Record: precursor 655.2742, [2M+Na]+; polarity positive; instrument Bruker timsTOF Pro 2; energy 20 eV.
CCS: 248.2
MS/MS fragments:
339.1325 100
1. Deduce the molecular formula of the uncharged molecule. C17H20N2O4
2. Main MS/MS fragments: 339.1325 C17H20N2NaO4+
